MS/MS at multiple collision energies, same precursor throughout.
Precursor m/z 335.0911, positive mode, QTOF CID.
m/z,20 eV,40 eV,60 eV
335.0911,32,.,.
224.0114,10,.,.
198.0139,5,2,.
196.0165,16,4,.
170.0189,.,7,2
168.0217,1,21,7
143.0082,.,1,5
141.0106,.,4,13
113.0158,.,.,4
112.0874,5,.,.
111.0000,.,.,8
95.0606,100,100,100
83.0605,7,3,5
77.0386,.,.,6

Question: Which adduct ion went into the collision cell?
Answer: [M+H]+
Question: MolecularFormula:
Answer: C15H15ClN4O3
Question: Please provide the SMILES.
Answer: Cn1nccc1CNC(=O)CN1C(=O)COc2ccc(Cl)cc21
